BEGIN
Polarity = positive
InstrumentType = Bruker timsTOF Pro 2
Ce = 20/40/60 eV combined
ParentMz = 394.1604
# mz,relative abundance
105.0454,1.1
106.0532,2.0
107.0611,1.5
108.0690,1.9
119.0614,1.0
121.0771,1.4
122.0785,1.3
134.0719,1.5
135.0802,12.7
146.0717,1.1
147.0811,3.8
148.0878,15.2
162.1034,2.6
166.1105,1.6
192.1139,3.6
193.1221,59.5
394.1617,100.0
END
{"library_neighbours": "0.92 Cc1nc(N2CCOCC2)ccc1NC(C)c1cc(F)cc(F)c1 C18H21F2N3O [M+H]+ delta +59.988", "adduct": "[M+H]+", "formula": "C19H24FN3O3S", "groups": "sulfone, benzene ring, pyridine, morpholine, aryl fluoride", "smiles": "Cc1nc(N2CCOCC2)ccc1NC(C)c1ccc(S(C)(=O)=O)c(F)c1"}
